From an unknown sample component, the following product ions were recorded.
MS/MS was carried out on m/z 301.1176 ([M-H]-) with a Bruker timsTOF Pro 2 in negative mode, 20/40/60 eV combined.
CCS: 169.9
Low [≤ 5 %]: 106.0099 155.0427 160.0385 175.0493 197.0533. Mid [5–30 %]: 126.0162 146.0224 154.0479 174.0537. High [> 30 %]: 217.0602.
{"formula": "C14H17F3N2O2", "name": "2-(1-hydroxycyclopentyl)-N-{[6-(trifluoromethyl)pyridin-2-yl]methyl}acetamide", "smiles": "O=C(CC1(O)CCCC1)NCc1cccc(C(F)(F)F)n1"}
